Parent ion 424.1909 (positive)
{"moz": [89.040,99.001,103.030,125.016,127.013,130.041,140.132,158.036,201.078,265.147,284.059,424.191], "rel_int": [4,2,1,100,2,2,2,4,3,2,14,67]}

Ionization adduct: [M+H]+. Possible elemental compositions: C23H26ClN5O (+2.4 ppm), C20H30ClN5OS (-5.5 ppm), C15H33ClF2N3O4P (-6.9 ppm), C23H31F2NS2 (-7.0 ppm), C17H30ClF4NO4 (+8.7 ppm); 129 CHNOPSFCl formulas within 10 ppm. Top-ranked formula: C23H26ClN5O. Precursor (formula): C23H27ClN5O+. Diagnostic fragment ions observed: 125.016 = chlorobenzyl. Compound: 4-[(4-chlorophenyl)methyl]-2-(2-methylpropyl)-1-{pyrido[2,3-b]pyrazine-7-carbonyl}piperazine. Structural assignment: CC(C)CC1CN(Cc2ccc(Cl)cc2)CCN1C(=O)c1cnc2nccnc2c1. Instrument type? Bruker timsTOF Pro 2. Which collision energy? stepped 20/40/60 eV. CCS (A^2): 210.2.
